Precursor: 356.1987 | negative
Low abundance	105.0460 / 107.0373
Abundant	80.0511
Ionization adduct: [M-H]-. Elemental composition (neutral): C20H27N3O3. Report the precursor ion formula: C20H26N3O3-. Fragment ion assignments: 80.0511 C5H6N-. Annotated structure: Cc1cc(C(=O)NCC2(CO)COCC(C)N2Cc2ccccc2)c[nH]1. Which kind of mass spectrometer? Bruker timsTOF Pro 2. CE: 60 eV. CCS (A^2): 192.5.
